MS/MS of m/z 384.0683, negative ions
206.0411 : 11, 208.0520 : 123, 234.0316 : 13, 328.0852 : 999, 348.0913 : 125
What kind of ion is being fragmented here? [M+Cl]-. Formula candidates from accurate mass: C17H17ClFN3O2 (-1.2 ppm), C11H22Cl2FN3O4 (+5.0 ppm), C21H11N5O (+7.3 ppm), C10H19F4N5S2 (-8.3 ppm); 86 CHNOPSFCl formulas within 10 ppm. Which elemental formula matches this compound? C17H17ClFN3O2. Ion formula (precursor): C17H17Cl2FN3O2-. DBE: 10. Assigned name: 2-(4-chloro-2-fluorophenyl)-2-methyl-N-{[(pyridin-3-yl)carbamoyl]methyl}propanamide. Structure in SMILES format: CC(C)(C(=O)NCC(=O)Nc1cccnc1)c1ccc(Cl)cc1F. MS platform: Bruker timsTOF Pro 2. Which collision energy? 20 eV. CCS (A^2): 257.4.
